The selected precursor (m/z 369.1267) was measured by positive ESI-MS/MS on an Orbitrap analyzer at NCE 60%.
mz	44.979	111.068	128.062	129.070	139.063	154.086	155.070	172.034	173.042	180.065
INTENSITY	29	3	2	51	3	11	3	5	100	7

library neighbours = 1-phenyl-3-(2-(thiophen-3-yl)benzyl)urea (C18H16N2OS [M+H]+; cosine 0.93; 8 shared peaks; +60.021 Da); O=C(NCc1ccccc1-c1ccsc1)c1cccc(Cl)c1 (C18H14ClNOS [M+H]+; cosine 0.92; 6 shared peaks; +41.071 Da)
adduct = [M+H]+
formula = C20H20N2O3S
fragments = 180.065 C9H10NO3+, 173.042 C11H9S+, 172.034 C11H8S+, 154.086 C8H12NO2+
smiles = COc1cc(NC(=O)NCc2ccccc2-c2ccsc2)cc(OC)c1
